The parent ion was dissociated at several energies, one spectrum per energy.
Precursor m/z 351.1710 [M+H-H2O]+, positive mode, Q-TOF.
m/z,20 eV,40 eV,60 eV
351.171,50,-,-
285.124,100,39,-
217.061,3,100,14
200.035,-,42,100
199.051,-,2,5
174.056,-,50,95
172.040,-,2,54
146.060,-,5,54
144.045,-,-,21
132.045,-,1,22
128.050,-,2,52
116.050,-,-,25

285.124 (C16H17N2O3+) dominates at low energy and 200.035 (C11H6NO3+) at high energy.
Main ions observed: 285.124 C16H17N2O3+, 217.061 C11H9N2O3+, 200.035 C11H6NO3+, 174.056 C10H8NO2+, 172.040 C10H6NO2+, 146.060 C9H8NO+, 144.045 C9H6NO+, 132.045 C8H6NO+
Molecular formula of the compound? C21H24N2O4
Enter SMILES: O=C(NC1CCCC1)c1ccc(NC(=O)C2C3C=CC(C3)C2C(=O)O)cc1
